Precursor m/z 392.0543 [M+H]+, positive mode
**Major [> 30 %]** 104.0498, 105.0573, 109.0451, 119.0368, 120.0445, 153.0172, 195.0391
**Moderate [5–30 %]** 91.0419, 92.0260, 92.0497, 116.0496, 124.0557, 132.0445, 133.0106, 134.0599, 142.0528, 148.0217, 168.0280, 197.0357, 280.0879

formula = C17H14FN3O3S2
fragments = 195.0391 C9H8FN2S+, 120.0445 C7H6NO+, 119.0368 C7H5NO+
groups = amide, aniline nitrogen, sulfonamide, benzene ring, thiazole, aryl fluoride
smiles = CS(=O)(=O)Nc1ccccc1C(=O)Nc1nc(-c2ccccc2F)cs1
instrument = Bruker timsTOF Pro 2
collision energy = 60 eV
ccs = 183.2
